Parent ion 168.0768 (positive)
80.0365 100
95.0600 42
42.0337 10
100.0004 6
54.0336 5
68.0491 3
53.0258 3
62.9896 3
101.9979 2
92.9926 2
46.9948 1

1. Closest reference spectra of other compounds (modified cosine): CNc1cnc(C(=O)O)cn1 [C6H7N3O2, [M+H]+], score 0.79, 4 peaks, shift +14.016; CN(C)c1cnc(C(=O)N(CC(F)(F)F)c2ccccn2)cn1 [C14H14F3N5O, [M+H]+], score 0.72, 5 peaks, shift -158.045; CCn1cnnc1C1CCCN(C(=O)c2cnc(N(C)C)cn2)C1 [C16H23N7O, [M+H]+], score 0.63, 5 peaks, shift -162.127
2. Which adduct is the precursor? [M+H]+
3. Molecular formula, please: C7H9N3O2
4. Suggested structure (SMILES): c1(C(=O)O)cnc(N(C)C)cn1
5. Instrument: Orbitrap ID-X
6. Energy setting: 60% (normalized)
